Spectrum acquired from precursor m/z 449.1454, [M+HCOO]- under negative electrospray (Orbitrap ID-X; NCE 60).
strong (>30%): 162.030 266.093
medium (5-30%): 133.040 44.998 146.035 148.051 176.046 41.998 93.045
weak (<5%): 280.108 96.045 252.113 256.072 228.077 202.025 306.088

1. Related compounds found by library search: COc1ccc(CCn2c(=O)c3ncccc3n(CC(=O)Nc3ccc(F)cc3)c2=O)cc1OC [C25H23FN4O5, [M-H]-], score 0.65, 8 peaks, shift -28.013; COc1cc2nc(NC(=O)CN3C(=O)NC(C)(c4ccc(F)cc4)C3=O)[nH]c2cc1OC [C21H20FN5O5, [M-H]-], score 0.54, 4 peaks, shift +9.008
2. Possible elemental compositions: C15H17FN10O3 (+0.7 ppm), C22H23ClF2N2O (+1.2 ppm), C20H28ClF2O2P (-2.9 ppm), C22H20N4O4 (-3.1 ppm); 78 CHNOPSFCl formulas within 5 ppm
3. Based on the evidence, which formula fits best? C22H20N4O4
4. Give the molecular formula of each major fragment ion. 280.108 C16H14N3O2-; 266.093 C15H12N3O2-; 176.046 C8H6N3O2-; 162.030 C7H4N3O2-; 148.051 C7H6N3O-; 146.035 C7H4N3O-; 96.045 C5H6NO-; 41.998 CNO-
5. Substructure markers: 41.998 = cyanate
6. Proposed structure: c1(CNC(=O)Cn2c(=O)n(CCc3ccccc3)c(=O)c3ncccc32)ccco1
